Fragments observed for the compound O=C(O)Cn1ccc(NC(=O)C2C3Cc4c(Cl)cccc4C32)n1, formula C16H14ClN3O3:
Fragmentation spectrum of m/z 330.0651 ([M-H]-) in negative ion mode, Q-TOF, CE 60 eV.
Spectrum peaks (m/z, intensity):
81.0325:975 127.0547:999[C10H7-] 161.0164:739[C10H6Cl-] 169.0400:30 189.0099:192[C11H6ClO-] 206.0383:458[C11H9ClNO-]
